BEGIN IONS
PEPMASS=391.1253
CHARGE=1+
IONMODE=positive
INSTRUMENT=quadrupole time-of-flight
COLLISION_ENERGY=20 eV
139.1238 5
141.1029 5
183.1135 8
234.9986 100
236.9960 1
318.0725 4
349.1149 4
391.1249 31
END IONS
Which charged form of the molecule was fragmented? [M+H]+
Give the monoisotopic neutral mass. 390.1169
Deduce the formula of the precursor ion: C20H24ClN2O2S+
Base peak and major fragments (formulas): 349.1149 C18H22ClN2OS+, 234.9986 C12H8ClOS+, 183.1135 C9H15N2O2+, 141.1029 C7H13N2O+, 139.1238 C8H15N2+
Annotate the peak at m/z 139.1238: C8H15N2+
Which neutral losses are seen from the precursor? C2H2O (ketene) to 349.1149
Formula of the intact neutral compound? C20H23ClN2O2S
Calculate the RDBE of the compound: 10
Moieties: amide; benzene ring; piperidine; thiophene; aryl chloride
Which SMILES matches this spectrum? CC(=O)N(C)C1CCN(C(=O)c2cc(C)c(-c3cccc(Cl)c3)s2)CC1
